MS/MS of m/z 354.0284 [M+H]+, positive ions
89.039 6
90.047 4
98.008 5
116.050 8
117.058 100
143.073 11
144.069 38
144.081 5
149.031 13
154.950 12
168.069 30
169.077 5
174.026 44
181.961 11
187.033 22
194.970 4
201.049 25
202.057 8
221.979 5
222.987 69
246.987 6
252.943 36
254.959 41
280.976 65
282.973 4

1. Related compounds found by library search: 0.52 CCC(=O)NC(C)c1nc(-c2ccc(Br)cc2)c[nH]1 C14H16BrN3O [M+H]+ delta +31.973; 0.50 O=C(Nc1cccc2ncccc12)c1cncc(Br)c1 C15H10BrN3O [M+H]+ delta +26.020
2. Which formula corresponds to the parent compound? C14H16BrN3OS
3. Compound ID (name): 2-{[1-(4-bromophenyl)-1H-imidazol-2-yl]sulfanyl}-N,N-dimethylpropanamide
4. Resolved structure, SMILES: CC(Sc1nccn1-c1ccc(Br)cc1)C(=O)N(C)C
5. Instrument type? Bruker timsTOF Pro 2
6. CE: 60 eV
